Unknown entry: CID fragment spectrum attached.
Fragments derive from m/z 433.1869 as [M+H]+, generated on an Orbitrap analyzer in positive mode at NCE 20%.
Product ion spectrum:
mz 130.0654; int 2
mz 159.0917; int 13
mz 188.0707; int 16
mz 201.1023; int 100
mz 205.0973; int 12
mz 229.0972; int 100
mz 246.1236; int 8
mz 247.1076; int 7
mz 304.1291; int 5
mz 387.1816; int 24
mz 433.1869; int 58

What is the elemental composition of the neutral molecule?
C24H24N4O4
Class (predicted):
Organic acids and derivatives / Carboxylic acids and derivatives
Resolved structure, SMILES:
COc1ccc(-c2n[nH]c(C)c2CC(=O)NC(Cc2c[nH]c3ccccc23)C(=O)O)cc1
